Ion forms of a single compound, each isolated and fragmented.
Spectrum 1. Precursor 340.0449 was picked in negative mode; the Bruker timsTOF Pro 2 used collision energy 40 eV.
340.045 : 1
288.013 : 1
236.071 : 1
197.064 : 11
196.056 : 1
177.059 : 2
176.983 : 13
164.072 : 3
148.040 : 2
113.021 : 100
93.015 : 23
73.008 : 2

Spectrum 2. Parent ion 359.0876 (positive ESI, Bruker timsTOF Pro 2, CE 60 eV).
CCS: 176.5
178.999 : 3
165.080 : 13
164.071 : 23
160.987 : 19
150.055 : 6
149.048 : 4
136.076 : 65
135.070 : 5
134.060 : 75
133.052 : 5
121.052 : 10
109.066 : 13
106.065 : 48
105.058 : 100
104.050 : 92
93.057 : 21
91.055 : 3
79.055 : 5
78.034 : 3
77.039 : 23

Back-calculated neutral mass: 341.0522 from 340.0449 as [M-H]-, 341.0538 from 359.0876 as [M+NH4]+.
Formula	C15H13F2NO4S
Fragments	from the [M+NH4]+ precursor, 164.071 C9H10NO2+, 134.060 C8H8NO+, 106.065 C7H8N+, 105.058 C7H7N+, 104.050 C7H6N+
Smiles	c1cc(F)cc(F)c1S(=O)(=O)Nc1cc(C(=O)OC)ccc1C
